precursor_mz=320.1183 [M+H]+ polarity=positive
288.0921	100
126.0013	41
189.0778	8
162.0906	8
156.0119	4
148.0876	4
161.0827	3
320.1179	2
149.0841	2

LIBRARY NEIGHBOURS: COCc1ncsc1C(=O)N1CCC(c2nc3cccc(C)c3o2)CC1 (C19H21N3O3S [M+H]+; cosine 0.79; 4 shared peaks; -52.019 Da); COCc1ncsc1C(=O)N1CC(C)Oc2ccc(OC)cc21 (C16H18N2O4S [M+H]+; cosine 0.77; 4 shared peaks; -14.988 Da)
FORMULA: C14H17N5O2S
PRECURSOR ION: C14H18N5O2S+
FRAGMENTS: 288.0921 C13H14N5OS+, 189.0778 C9H9N4O+, 156.0119 C6H6NO2S+, 148.0876 C8H10N3+, 126.0013 C5H4NOS+
NEUTRAL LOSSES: CH4O (methanol) to 288.0921
SMILES: COCc1ncsc1C(=O)N1CCN(c2cnccn2)CC1
INSTRUMENT: Bruker timsTOF Pro 2
COLLISION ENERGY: 20 eV
CCS: 169.5
